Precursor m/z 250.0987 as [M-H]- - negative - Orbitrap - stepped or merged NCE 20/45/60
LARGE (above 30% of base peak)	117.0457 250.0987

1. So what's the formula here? C15H13N3O
2. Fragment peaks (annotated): 117.0457 C7H5N2-
3. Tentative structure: O=C(NCc1ccccc1)c1c[nH]c2ncccc12
